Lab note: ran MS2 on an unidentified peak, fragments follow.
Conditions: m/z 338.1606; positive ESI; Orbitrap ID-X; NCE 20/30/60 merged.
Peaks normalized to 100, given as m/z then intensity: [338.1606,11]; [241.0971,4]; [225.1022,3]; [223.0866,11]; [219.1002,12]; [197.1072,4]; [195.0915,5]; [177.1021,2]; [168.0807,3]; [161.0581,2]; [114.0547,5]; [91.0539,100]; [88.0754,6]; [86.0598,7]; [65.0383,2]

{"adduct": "[M+H]+", "formula": "C18H19N5O2", "smiles": "c1(Cn2nnc(C(=O)N3CCOCC3)c2-n2cccc2)ccccc1"}
